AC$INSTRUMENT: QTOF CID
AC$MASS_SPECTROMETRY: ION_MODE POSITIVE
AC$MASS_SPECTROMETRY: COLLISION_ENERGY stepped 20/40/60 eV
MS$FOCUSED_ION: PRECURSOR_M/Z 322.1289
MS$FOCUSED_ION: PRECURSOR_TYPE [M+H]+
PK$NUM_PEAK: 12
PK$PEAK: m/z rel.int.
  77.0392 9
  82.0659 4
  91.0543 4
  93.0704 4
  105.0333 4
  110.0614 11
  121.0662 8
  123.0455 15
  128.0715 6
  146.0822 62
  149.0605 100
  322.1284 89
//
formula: C16H19NO6
smiles: O=C(Cc1ccc2c(c1)OCCO2)N1CCC(O)(C(=O)O)CC1
